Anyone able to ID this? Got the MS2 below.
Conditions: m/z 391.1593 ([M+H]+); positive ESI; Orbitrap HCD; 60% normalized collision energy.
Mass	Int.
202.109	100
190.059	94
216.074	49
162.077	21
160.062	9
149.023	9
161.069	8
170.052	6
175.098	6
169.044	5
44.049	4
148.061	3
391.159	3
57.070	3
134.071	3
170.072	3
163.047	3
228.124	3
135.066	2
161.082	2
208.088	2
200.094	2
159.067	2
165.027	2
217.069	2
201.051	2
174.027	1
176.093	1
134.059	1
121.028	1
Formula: C17H17F3N8
Groups: aniline nitrogen; piperazine; imidazole; pyrimidine; trifluoromethyl
Smiles: FC(F)(F)c1ccnc(N2CCN(c3ncnc4c3ncn4C3CC3)CC2)n1
